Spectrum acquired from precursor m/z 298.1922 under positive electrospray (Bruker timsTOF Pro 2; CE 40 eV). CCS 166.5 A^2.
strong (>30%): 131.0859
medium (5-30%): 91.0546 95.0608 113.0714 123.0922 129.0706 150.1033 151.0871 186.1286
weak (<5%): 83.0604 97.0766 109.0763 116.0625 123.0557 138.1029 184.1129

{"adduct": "[M+H]+", "formula": "C18H23N3O", "smiles": "Cn1ccnc1C1OCCC1NC1CCc2ccccc2C1", "name": "(2S,3S)-2-(1-methyl-1H-imidazol-2-yl)-N-(1,2,3,4-tetrahydronaphthalen-2-yl)oxolan-3-amine"}
